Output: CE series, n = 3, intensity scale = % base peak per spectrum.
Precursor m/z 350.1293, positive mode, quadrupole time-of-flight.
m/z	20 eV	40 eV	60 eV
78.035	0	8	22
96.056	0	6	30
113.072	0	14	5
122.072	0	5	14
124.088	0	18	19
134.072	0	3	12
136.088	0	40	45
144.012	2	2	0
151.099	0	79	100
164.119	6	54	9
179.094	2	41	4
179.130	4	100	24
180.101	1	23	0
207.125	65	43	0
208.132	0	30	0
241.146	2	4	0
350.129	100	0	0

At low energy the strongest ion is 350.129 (C15H20N5O3S+), but at high energy 151.099 (C7H11N4+) outgrows it.
Precursor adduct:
[M+H]+
State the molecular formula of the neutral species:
C15H19N5O3S
Candidate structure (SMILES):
CCn1nccc1N1CCCC(NS(=O)(=O)c2ccccn2)C1=O
